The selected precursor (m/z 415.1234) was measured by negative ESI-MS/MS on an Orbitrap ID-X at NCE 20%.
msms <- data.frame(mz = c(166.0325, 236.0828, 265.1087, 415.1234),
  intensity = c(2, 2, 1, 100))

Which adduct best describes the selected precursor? [M-H]-
Formula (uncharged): C23H20N4O2S
Proposed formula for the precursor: C23H19N4O2S-
Compound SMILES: n12[nH]c(-c3ccccc3)cc1nc1c(c2=O)CN(C(=O)CSc2ccccc2)CC1
